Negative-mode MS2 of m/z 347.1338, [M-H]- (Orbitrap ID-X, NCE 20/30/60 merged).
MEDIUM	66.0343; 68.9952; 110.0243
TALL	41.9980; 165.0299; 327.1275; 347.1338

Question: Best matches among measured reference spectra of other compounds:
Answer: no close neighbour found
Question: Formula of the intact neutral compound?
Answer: C14H19F3N4O3
Question: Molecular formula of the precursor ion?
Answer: C14H18F3N4O3-
Question: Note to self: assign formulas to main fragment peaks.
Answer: 327.1275 C14H17F2N4O3-, 165.0299 C7H5N2O3-, 41.9980 CNO-
Question: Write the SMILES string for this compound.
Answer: c1cc(C(N)=O)oc1CNC(=O)N1CCN(CC(F)(F)F)C(C)C1
